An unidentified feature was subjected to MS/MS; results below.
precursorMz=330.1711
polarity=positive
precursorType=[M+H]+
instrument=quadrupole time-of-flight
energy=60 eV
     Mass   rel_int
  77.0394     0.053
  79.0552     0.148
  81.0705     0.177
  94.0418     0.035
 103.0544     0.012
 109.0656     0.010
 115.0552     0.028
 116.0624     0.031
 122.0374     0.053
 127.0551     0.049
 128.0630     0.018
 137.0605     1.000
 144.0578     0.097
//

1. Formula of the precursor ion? C19H24NO4+
2. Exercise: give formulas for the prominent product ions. 137.0605 C8H9O2+; 81.0705 C6H9+; 79.0552 C6H7+
3. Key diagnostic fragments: 77.0394 = phenyl
4. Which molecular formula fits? C19H23NO4
5. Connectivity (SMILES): c1(C(=O)N2CC(O)CC2c2cccc(OC)c2)cc(C)c(CC)o1
